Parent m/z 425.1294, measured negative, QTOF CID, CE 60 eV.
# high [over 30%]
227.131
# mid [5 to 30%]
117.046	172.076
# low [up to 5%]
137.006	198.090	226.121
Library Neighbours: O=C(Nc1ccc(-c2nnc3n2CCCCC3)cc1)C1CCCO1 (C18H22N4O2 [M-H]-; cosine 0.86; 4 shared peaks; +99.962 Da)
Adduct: [M-H]-
Neutral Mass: 426.1362
Formula: C21H22N4O4S
Fragments: 227.131 C13H15N4-, 117.046 C7H5N2-
Smiles: Cc1ccc(C(=O)O)cc1S(=O)(=O)Nc1cccc(-c2nnc3n2CCCCC3)c1
